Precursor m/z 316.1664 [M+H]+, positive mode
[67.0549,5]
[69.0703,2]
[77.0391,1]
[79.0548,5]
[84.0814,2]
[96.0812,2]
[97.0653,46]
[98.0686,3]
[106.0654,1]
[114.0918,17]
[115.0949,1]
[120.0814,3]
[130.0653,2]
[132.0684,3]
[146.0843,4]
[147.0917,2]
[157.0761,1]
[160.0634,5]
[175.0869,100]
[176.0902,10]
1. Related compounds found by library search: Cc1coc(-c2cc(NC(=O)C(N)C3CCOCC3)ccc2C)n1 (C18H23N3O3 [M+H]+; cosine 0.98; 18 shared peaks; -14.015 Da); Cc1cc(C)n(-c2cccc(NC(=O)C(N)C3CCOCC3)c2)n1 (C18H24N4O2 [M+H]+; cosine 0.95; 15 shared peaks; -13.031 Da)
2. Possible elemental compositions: C17H21N3O3 (+2.6 ppm), C15H23F2N3S (+3.3 ppm), C14H25ClF3NO (+4.6 ppm), C9H25N5O5S (+4.7 ppm); 33 CHNOPSFCl formulas within 10 ppm
3. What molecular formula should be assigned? C17H21N3O3
4. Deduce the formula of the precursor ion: C17H22N3O3+
5. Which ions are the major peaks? 175.0869 C10H11N2O+, 160.0634 C9H8N2O+, 146.0843 C9H10N2+, 132.0684 C8H8N2+, 114.0918 C6H12NO+, 97.0653 C6H9O+, 79.0548 C6H7+, 67.0549 C5H7+
6. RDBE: 9
7. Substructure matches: amide, primary amine, benzene ring
8. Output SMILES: Cc1ccc(NC(=O)C(N)C2CCOCC2)cc1-c1ncco1
9. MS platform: Bruker timsTOF Pro 2
10. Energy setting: 40 eV
11. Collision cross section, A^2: 178.8
